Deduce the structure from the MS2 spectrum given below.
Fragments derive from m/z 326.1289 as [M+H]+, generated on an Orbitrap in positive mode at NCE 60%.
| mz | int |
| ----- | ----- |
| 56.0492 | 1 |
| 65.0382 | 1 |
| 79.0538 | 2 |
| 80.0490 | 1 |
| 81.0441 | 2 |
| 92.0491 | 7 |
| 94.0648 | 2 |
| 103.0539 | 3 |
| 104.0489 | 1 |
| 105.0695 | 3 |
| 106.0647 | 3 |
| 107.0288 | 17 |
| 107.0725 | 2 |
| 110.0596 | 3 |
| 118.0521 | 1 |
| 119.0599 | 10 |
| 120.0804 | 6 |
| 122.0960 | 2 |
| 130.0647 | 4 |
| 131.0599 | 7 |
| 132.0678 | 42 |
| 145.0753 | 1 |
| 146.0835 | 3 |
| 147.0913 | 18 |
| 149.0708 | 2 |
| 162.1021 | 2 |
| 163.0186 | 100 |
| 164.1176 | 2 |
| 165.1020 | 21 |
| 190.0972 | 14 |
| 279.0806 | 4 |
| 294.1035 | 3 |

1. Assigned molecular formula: C18H16FN3O2
2. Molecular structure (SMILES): CCc1cc(C2CC2)nc(NC(=O)c2cc3cc(F)ccc3o2)n1
